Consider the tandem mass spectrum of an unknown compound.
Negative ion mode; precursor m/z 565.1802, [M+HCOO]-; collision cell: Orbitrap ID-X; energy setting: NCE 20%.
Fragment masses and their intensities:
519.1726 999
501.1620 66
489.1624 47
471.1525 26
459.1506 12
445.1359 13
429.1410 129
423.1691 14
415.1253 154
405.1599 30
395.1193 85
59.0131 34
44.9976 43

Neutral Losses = CH2O2 (formic acid from the adduct) to 519.1726
Formula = C26H27F3N2O6
Smiles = CC(C)(CO)c1cc2cc(NC(=O)C3(c4ccc5c(c4)OC(F)(F)O5)CC3)c(F)cc2n1CC(O)CO
Name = Tezacaftor
